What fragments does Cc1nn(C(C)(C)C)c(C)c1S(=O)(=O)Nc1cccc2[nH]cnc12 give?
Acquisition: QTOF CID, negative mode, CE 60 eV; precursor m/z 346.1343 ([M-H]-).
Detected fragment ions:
"Mass","Intensity"
"94.054","46"
"95.062","68"
"130.041","8"
"131.049","41"
"151.125","100"
